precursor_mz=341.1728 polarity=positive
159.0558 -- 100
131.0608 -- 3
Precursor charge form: [M+H]+
Molecule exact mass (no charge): 340.1648
From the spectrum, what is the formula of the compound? C17H20N6O2
Compound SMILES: c1nn2ccc(C)cc2c1C(=O)N1CC(OC)C(c2cn(C)nn2)C1
Instrument: Bruker timsTOF Pro 2
CE: 40 eV
Collision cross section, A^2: 180.0
